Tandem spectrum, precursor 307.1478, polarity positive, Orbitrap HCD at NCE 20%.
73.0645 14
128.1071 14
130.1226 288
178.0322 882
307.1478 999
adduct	[M+H]+
formula	C16H22N2O2S
smiles	Cc1oc(-c2cccs2)nc1CN1CCCC(CCO)C1
